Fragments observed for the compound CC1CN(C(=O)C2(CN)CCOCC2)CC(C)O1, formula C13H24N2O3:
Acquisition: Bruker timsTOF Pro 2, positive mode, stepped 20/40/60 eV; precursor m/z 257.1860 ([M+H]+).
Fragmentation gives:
85.065=4 / 97.065=7 /
98.097=28 / 113.060=4 /
114.092=7 / 116.108=100 /
240.160=10 / 257.187=9
Ion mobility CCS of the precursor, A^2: 162.0
